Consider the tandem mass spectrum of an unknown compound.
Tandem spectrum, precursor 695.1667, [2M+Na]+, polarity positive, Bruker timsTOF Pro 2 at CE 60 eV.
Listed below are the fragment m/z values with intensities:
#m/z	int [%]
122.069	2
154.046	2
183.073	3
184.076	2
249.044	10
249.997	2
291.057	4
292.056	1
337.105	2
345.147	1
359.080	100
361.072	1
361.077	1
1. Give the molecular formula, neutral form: C14H16N4O4S
2. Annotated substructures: ester; amide; pyrimidine
3. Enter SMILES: CCOC(=O)CCN(C)C(=O)c1coc(Sc2ncccn2)n1
